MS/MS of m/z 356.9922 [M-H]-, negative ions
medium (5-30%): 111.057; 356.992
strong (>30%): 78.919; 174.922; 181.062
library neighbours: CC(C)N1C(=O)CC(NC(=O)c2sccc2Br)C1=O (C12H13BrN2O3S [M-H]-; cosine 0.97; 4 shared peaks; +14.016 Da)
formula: C13H15BrN2O3S
name: 3-bromo-N-[2,5-dioxo-1-(propan-2-yl)pyrrolidin-3-yl]-4-methylthiophene-2-carboxamide
smiles: Cc1csc(C(=O)NC2CC(=O)N(C(C)C)C2=O)c1Br
instrument: Bruker timsTOF Pro 2
collision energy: 20/40/60 eV combined
ccs: 174.5
